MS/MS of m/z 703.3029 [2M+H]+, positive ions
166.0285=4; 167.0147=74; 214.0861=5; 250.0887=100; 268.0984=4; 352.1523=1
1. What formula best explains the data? C18H22FNO5
2. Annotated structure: O=C(O)c1ccc(C(=O)N2CCC(OCC3CCOC3)CC2)c(F)c1
3. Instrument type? Bruker timsTOF Pro 2
4. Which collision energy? 60 eV
5. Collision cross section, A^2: 266.0
